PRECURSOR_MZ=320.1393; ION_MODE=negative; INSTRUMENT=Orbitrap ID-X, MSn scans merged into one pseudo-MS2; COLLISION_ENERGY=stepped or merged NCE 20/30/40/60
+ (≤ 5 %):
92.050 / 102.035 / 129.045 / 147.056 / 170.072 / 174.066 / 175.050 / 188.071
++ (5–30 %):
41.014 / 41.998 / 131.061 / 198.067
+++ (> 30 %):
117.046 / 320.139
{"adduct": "[M-H]-", "formula": "C19H19N3O2", "fragments": "198.067 C11H8N3O-; 131.061 C8H7N2-; 117.046 C7H5N2-", "diagnostic_ions": "41.998 = cyanate", "smiles": "O=C(Cn1cnc2ccccc21)NCC1Cc2ccccc2CO1"}
